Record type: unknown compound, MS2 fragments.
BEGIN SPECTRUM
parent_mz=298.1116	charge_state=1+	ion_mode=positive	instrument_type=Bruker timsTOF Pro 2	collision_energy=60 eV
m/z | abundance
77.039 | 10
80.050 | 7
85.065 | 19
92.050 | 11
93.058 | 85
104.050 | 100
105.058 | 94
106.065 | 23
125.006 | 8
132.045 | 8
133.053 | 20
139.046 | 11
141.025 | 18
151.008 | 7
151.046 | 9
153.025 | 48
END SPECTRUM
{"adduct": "[M+H]+", "formula": "C14H19NO4S", "smiles": "CS(=O)c1cccc(NC(=O)COCC2CCCO2)c1"}
